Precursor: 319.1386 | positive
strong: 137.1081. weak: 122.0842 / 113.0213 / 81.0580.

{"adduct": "[M+H]+", "neutral_mass": "318.1304", "candidate_formulas": "C13H17F3N4O2 (+3.0 ppm), C13H26ClF2O2P (-4.3 ppm), C9H24FN4O3PS (+7.1 ppm); 45 CHNOPSFCl formulas within 10 ppm", "formula": "C13H17F3N4O2", "groups": "pyrazole; trifluoromethyl", "smiles": "Cc1nn(C)c(C)c1C(C)c1nc(COCC(F)(F)F)no1", "instrument": "Bruker timsTOF Pro 2", "collision_energy": "40 eV", "ccs": "167.7"}
